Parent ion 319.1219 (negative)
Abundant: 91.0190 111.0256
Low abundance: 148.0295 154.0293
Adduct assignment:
[M-H]-
What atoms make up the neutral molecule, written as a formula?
C15H17FN4O3
Precursor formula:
C15H16FN4O3-
What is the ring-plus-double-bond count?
9
Report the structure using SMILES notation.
Cc1noc(CN2CCN(C(=O)c3c(O)cccc3F)CC2)n1
Instrument:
Bruker timsTOF Pro 2
Collision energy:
60 eV
Collision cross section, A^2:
178.7
